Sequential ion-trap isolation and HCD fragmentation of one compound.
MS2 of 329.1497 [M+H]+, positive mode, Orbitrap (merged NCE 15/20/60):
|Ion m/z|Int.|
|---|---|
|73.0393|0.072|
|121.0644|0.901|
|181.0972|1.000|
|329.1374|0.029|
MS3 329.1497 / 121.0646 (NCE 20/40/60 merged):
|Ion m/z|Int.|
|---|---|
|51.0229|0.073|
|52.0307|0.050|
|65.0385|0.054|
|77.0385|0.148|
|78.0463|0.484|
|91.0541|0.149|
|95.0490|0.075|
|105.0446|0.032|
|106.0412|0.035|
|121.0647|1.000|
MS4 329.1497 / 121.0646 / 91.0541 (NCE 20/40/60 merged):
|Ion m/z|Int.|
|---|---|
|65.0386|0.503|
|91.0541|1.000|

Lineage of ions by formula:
C18H21N2O4+, minus C10H12N2O3 gives C8H9O+, minus CH2O gives C7H7+
1. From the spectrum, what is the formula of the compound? C18H20N2O4
2. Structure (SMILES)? COc1ccc(CC(=O)NNC(=O)Cc2ccc(OC)cc2)cc1
3. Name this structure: 2-(4-methoxyphenyl)-N'-[(4-methoxyphenyl)acetyl]acetohydrazide
